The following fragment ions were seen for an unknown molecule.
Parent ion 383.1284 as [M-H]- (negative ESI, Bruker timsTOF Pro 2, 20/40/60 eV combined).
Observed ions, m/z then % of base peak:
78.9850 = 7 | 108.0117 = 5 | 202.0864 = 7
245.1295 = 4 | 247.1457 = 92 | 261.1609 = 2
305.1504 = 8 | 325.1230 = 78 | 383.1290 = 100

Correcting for [M-H]-, the parent compound comes out at 383.1284 + 1.0073 = 384.1357 Da.
Accurate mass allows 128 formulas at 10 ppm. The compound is C17H24N2O6S (+0.4 ppm, 7 rings plus double bonds).
Observed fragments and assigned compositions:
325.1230 C15H21N2O4S-, loss of C2H2O2
305.1504 C16H21N2O4-, loss of CH2O2S
247.1457 C14H19N2O2-, loss of C3H4O4S
202.0864 C12H12NO2-, loss of C5H11NO4S
78.9850 CH3O2S-, loss of C16H20N2O4
Annotated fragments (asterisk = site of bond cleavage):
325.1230 *Oc1cccc(C(=O)N2CCCC(CN(C)S(C)(=O)=O)C2)c1
305.1504 *N(C)CC1CCCN(C(=O)c2cccc(OCC(=O)O)c2)C1
247.1457 *Oc1cccc(C(=O)N2CCCC(CN(*)C)C2)c1
202.0864 *Oc1cccc(C(=O)N2CCCC(*)C2)c1
Result: 2-(3-{3-[(N-methylmethanesulfonamido)methyl]piperidine-1-carbonyl}phenoxy)acetic acid | C17H24N2O6S | CN(CC1CCCN(C(=O)c2cccc(OCC(=O)O)c2)C1)S(C)(=O)=O
